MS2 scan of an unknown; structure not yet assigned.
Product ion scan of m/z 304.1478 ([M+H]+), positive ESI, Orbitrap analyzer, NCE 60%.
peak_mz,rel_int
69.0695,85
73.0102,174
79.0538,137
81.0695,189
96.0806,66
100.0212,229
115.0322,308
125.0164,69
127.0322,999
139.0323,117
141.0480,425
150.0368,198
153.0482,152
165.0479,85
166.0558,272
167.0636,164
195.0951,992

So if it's [M+H]+, the molecule itself is 304.1478 - 1.0073 = 303.1405 Da.
Even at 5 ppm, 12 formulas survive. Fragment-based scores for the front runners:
C16H21N3OS 0.0 ppm, 100%
C15H23ClFNO2 +1.3 ppm, 80%
C14H23FNO3P +1.9 ppm, 84%
C11H24F2NO4P -1.9 ppm, 75%
C13H22FN3O2S -3.8 ppm, 100%
Tied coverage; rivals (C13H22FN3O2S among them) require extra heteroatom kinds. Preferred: C16H21N3OS, 0.0 ppm, RDBE 8.
So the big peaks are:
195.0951 C10H15N2S+, loss of C6H7NO
167.0636 C8H11N2S+, loss of C8H11NO
166.0558 C8H10N2S+, loss of C8H12NO
150.0368 C8H8NS+, loss of C8H14N2O
141.0480 C6H9N2S+, loss of C10H13NO
127.0322 C5H7N2S+, loss of C11H15NO
115.0322 C4H7N2S+, loss of C12H15NO
100.0212 C4H6NS+, loss of C12H16N2O
81.0695 C6H9+, loss of C10H13N3OS
Substructures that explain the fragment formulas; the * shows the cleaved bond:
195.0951 *CC1CCN(c2ncc(C)s2)CC1
166.0558 *c1cnc(N2CCC(*)CC2)s1
115.0322 *N(*)c1ncc(C)s1
100.0212 *c1ncc(C)s1
Assigned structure Cc1cnc(N2CCC(COc3ncccc3C)CC2)s1; molecular formula C16H21N3OS.
